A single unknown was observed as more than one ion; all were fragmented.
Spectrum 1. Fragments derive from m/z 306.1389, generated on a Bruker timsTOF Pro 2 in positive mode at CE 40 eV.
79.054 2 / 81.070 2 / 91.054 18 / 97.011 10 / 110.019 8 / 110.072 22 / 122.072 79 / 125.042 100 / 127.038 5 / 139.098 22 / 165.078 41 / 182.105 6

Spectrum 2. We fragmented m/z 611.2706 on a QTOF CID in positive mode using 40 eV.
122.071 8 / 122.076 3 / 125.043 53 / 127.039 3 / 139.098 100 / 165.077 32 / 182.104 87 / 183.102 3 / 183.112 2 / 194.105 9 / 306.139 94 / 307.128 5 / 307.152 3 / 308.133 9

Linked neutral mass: 305.1316 from 306.1389 as [M+H]+; 305.1317 from 611.2706 as [2M+H]+
{"formula": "C14H19N5OS", "fragments": "from the [2M+H]+ precursor, 306.139 C14H20N5OS+, 182.104 C7H12N5O+, 165.077 C7H9N4O+, 139.098 C6H11N4+, 125.043 C7H9S+", "smiles": "CCc1ccc(CNC(=O)NCc2nnc3n2CCC3)s1", "name": "3-[(5-ethylthiophen-2-yl)methyl]-1-({5H,6H,7H-pyrrolo[2,1-c][1,2,4]triazol-3-yl}methyl)urea"}
